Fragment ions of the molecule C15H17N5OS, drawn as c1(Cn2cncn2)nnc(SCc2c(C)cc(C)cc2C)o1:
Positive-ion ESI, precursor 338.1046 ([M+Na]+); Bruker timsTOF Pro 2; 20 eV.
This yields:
- ABUNDANT: 133.101 [C10H13+]
- LESS ABUNDANT: 338.103 [C15H17N5NaOS+] / 224.115 / 224.121
- LOW ABUNDANCE: 91.051
CCS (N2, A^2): 170.3
